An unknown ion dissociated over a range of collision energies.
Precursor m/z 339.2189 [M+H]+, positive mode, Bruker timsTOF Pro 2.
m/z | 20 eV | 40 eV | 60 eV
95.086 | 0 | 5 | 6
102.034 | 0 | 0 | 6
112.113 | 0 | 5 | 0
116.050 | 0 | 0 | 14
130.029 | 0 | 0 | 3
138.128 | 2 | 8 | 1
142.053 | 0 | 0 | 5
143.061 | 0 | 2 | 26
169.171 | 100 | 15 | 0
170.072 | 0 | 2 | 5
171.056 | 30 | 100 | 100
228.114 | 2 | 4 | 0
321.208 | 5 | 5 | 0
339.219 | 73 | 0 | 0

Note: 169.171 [C10H21N2+] is the top peak at low CE, replaced by 171.056 [C10H7N2O+] once the energy is high.
Question: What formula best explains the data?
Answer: C20H26N4O
Question: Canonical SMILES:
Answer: CN1CCN(C(=O)c2ccccc2-c2ncc[nH]2)CC12CCCCC2
